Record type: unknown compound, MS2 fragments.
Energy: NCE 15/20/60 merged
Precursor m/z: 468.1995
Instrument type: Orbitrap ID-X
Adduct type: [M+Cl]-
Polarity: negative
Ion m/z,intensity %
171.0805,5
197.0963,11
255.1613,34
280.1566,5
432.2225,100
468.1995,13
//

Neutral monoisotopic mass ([M+Cl]-): 468.1995 - 34.9694 = 433.2301 Da
Mass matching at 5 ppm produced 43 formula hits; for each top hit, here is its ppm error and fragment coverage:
C25H31N5S +0.2 ppm, 100%
C22H29F2N5O2 +2.7 ppm, 100%
C13H35N7O7S -4.1 ppm, 100%
C19H33ClF5N3 +4.1 ppm, 100%
Candidate C25H31N5S preferred (+0.2 ppm, RDBE 13); candidates such as C22H29F2N5O2 achieve the same coverage only with more heteroatom kinds.
Annotated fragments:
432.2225 C25H30N5S-, loss of hydrogen chloride (ClH)
255.1613 C15H19N4-, loss of C10H12ClNS
197.0963 C12H11N3-, loss of C13H20ClN2S
171.0805 C10H9N3-, loss of C15H22ClN2S
Each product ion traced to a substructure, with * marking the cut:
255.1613 *Nc1ccc2nc(N3CCN(C)CC3)cc(C)c2c1
Confirmed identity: 3-[4-METHYL-2-(4-METHYLPIPERAZIN-1-YL)QUINOLIN-6-YL]-1-[2-(3-METHYLPHENYL)ETHYL]THIOUREA, C25H31N5S, C1CN(c2cc(C)c3cc(NC(=S)NCCc4cccc(C)c4)ccc3n2)CCN1C
